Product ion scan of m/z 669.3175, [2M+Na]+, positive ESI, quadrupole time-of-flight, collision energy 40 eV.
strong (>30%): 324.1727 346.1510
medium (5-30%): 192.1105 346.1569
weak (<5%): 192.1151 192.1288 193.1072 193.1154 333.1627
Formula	C19H21N3O2
Fragments	192.1151 C10H14N3O+
Smiles	O=C(NC1CCN(C(=O)CCc2ccccc2)C1)c1ccccn1
